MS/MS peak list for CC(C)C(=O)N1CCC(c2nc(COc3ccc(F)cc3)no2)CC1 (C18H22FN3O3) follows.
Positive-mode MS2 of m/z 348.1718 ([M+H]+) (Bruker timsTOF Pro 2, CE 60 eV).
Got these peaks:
Product m/z	Relative	ion
74.015	8.5
75.023	15.9	C6H3+
77.038	26.2	C6H5+
82.065	8.1	C5H8N+
84.081	69.8	C5H10N+
93.057	7.2	C6H7N+
94.065	39.1	C6H8N+
95.029	100.0	C6H4F+
97.045	33.5	C6H6F+
98.040	14.9
112.076	24.4	C6H10NO+
119.061	9.0	C7H7N2+
122.040	10.2
125.040	14.6	C7H6FO+
126.035	12.2
137.051	11.8
138.035	10.2
139.067	6.7
150.036	21.2
167.062	11.1	C8H8FN2O+
CCS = 174.6
